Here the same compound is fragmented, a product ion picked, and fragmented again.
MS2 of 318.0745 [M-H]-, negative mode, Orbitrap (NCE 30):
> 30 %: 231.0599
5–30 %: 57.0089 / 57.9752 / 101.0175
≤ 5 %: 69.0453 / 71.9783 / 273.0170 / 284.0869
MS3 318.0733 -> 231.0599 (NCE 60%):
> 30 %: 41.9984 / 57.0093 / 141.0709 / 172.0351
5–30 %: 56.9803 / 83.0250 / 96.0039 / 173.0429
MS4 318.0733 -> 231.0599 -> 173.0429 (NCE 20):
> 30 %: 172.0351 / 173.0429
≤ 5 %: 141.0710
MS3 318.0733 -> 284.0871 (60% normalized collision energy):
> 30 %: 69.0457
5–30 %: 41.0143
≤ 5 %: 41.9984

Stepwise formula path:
C15H16N3OS2- -(C3H5NS)-> C12H11N2OS- -(CH2N2O)-> C11H9S-
C15H16N3OS2- -(H2S)-> C15H14N3OS-
What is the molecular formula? C15H17N3OS2. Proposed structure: CCNC(=S)NNC(=O)c1csc(C)c1-c1ccccc1.
